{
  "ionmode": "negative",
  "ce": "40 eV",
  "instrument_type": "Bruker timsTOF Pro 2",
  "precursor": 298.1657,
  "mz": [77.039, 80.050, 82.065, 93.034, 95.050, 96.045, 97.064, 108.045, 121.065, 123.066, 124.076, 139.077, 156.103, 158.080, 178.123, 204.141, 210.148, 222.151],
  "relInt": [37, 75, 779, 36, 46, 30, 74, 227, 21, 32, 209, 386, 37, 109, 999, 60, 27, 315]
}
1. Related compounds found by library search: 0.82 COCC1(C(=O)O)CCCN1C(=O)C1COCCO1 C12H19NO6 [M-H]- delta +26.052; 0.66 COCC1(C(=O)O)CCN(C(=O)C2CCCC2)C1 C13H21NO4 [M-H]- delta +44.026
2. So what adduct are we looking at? [M-H]-
3. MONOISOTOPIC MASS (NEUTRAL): 299.1733
4. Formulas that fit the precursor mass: C15H25NO5 (-1.0 ppm), C8H22FN7O4 (+4.2 ppm), C16H21N5O (-5.5 ppm); 17 CHNOPSFCl formulas within 10 ppm
5. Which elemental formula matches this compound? C15H25NO5
6. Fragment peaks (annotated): 178.123 C11H16NO-; 139.077 C8H11O2-; 82.065 C5H8N-
7. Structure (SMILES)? C1CC(CCC(=O)N2CCC(COC)(C(=O)O)C2)OC1C
